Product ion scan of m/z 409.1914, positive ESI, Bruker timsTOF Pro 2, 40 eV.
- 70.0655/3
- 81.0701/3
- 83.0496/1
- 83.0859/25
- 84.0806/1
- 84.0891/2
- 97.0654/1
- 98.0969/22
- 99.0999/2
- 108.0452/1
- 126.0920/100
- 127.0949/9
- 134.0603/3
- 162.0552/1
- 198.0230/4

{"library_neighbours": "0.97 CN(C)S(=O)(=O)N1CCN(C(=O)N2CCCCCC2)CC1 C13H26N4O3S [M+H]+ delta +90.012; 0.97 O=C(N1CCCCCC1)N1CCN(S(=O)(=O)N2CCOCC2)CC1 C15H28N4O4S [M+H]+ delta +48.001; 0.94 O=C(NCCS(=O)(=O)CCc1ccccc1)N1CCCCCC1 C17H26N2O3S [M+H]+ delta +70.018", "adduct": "[M+H]+", "formula": "C19H28N4O4S", "fragments": "198.0230 C8H8NO3S+; 126.0920 C7H12NO+; 98.0969 C6H12N+; 83.0859 C6H11+; 81.0701 C6H9+", "smiles": "CC(=O)Nc1ccc(S(=O)(=O)N2CCN(C(=O)N3CCCCCC3)CC2)cc1"}
